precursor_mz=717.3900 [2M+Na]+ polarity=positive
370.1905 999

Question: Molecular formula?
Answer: C19H26FN3O2
Question: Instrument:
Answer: Bruker timsTOF Pro 2
Question: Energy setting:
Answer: 20/40/60 eV combined
Question: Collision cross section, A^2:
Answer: 261.6
